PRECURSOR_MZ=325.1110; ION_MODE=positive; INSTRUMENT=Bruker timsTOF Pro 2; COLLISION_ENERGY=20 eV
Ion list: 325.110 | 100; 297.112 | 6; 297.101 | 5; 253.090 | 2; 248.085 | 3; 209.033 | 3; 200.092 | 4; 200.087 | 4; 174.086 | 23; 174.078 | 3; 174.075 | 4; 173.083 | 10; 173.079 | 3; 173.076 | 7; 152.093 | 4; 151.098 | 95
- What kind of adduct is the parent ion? [M+Na]+
- Which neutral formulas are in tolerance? C10H13F3N8 (+0.8 ppm), C11H18N4O6 (-2.8 ppm), C12H22N4OS2 (-5.7 ppm); 39 CHNOPSFCl formulas within 10 ppm
- Formula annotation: C10H13F3N8
- Which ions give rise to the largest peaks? 174.075 C6H9N5Na+, 152.093 C6H10N5+, 151.098 C7H11N4+
- Structure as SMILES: c1n[nH]c(C2CCCN2Cc2nnnn2CC(F)(F)F)n1
